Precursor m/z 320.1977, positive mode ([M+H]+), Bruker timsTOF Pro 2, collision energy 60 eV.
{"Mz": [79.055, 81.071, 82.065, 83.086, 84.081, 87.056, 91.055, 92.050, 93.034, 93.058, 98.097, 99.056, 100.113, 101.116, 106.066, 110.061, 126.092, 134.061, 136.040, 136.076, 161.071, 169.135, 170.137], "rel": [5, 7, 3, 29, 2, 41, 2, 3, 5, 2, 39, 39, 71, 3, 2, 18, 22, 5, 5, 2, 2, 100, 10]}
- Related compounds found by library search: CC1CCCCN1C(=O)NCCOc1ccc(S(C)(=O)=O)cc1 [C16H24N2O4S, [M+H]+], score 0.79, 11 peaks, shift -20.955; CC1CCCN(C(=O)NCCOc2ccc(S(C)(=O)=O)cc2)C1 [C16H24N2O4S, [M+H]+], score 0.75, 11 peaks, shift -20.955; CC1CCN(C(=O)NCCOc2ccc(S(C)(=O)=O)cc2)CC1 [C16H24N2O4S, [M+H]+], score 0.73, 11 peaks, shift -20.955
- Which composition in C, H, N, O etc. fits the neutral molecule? C17H25N3O3
- Which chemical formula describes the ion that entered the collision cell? C17H26N3O3+
- Give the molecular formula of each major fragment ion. 169.135 C9H17N2O+, 100.113 C6H14N+, 87.056 C3H7N2O+
- Top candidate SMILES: CC(=O)Nc1cccc(OCCNC(=O)N2CCCCC2C)c1
- State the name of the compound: N-[2-(3-acetamidophenoxy)ethyl]-2-methylpiperidine-1-carboxamide
